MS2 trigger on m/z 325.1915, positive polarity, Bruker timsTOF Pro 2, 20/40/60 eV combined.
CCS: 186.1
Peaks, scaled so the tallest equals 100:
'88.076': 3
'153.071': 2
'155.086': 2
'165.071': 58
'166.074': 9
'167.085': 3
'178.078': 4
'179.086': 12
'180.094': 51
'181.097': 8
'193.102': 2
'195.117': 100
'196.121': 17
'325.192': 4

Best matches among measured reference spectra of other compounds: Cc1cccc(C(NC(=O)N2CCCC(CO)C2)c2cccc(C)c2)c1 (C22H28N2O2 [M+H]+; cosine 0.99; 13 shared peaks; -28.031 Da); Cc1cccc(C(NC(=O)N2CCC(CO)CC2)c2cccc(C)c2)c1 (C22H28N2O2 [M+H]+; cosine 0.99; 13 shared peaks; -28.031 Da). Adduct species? [M+H]+. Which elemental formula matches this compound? C20H24N2O2. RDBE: 10. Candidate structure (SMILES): Cc1cccc(C(NC(=O)N2CCC2CO)c2cccc(C)c2)c1.
